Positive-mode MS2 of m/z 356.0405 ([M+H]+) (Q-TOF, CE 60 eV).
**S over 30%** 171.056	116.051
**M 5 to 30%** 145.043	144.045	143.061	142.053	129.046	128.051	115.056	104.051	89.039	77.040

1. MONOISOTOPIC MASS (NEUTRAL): 355.0320
2. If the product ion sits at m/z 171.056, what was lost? C7H8BrN
3. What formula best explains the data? C17H14BrN3O
4. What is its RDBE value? 12
5. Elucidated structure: Cc1ccc(NC(=O)c2cnn(-c3ccccc3)c2)c(Br)c1
